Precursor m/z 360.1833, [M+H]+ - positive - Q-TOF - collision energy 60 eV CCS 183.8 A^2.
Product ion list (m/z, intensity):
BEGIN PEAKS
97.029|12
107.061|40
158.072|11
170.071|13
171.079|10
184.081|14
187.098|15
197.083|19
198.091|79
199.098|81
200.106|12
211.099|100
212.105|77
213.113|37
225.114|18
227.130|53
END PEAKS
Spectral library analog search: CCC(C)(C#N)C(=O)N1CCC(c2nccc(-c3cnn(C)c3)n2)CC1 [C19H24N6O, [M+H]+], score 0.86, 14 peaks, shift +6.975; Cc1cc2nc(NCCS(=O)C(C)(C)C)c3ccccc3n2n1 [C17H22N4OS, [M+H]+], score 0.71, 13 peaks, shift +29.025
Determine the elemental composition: C18H22FN5O2
Note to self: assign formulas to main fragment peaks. 213.113 C12H13N4+, 199.098 C11H11N4+, 107.061 C6H7N2+
Annotated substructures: amide, piperidine, pyrazole, pyrimidine
Can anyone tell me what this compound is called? 2-[1-(3-fluorooxolane-3-carbonyl)piperidin-4-yl]-4-(1-methyl-1H-pyrazol-4-yl)pyrimidine
Top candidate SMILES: Cn1cc(-c2ccnc(C3CCN(C(=O)C4(F)CCOC4)CC3)n2)cn1
